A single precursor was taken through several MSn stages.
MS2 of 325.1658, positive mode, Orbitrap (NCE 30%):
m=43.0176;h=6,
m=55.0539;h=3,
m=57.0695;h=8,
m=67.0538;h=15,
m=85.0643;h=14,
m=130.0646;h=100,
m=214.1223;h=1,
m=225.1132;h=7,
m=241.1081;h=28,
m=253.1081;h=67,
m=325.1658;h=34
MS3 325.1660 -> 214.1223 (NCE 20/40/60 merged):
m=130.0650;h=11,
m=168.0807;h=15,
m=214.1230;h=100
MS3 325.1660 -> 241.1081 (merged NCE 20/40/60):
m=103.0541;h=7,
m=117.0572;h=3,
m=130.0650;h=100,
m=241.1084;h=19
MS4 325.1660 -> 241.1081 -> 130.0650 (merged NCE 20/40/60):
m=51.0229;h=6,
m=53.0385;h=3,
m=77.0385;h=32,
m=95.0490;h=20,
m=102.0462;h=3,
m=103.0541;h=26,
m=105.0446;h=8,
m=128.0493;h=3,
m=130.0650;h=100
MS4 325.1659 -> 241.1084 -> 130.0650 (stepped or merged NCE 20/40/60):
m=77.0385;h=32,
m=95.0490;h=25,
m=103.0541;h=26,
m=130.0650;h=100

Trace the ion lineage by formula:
C18H21N4O2+ -(C5H8O)-> C13H13N4O+ -(C4H5N3O)-> C9H8N+
C18H21N4O2+ -(C5H8O)-> C13H13N4O+ -(C4H5N3O)-> C9H8N+
PRECURSOR_TYPE: [M+H]+. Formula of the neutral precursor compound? C18H20N4O2. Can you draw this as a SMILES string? O=C(Cn1ccc2ccccc21)Nc1cnn(C2CCOCC2)c1.
